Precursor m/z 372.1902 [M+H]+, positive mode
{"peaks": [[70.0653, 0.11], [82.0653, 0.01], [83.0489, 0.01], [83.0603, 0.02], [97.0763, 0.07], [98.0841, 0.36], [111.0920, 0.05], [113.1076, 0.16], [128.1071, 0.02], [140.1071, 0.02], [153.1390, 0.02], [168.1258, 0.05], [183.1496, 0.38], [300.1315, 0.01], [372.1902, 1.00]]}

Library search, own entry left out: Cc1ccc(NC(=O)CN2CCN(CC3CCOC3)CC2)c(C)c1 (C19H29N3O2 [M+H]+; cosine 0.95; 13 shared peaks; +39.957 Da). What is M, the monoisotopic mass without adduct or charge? 371.1821. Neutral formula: C18H24F3N3O2. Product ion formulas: 183.1496 C10H19N2O+, 113.1076 C6H13N2+, 98.0841 C5H10N2+, 97.0763 C5H9N2+, 70.0653 C4H8N+. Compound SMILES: O=C(CN1CCN(CC2CCOC2)CC1)Nc1ccccc1C(F)(F)F. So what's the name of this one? 2-{4-[(oxolan-3-yl)methyl]piperazin-1-yl}-N-[2-(trifluoromethyl)phenyl]acetamide. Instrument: Bruker timsTOF Pro 2. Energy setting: stepped 20/40/60 eV. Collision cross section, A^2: 182.1.
